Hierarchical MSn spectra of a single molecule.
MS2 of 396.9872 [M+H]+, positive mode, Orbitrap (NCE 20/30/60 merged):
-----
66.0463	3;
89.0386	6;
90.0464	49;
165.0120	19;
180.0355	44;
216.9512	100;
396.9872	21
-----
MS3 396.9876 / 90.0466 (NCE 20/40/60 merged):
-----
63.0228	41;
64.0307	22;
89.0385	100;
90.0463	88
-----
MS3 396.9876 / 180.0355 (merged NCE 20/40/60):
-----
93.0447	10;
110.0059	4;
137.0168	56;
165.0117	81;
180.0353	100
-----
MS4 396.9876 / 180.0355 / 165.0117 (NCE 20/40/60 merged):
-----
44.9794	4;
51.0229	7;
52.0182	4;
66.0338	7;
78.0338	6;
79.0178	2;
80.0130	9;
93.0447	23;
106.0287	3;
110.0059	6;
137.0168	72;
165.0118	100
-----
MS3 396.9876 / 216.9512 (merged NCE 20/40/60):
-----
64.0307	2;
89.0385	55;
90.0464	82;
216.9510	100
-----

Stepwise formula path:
C15H14IN2OS+, minus C8H8IN2OS gives C7H6+
C15H14IN2OS+, minus C7H6I gives C8H8N2OS+, minus CH3 gives C7H5N2OS+
C15H14IN2OS+, minus C8H8N2OS gives C7H6I+
formula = C15H13IN2OS
name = 2-{[(3-IODOPHENYL)METHYL]SULFANYL}-5-METHOXY-1H-1,3-BENZODIAZOLE
smiles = COc1ccc2nc(SCc3cccc(I)c3)[nH]c2c1
